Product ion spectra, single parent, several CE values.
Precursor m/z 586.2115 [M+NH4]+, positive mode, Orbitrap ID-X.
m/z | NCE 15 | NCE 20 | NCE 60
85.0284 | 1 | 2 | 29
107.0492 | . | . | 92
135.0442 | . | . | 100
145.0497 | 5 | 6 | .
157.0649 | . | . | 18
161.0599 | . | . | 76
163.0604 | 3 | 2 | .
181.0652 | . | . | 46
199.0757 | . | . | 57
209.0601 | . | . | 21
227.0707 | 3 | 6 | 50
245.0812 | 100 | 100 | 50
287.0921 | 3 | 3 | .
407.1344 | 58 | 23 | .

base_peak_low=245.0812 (C14H13O4+); base_peak_high=135.0442 (C8H7O2+)
1. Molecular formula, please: C26H32O14
2. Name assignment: Mulberroside A
3. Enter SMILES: Oc1cc(OC2OC(CO)C(O)C(O)C2O)ccc1C=Cc1cc(O)cc(OC2OC(CO)C(O)C(O)C2O)c1
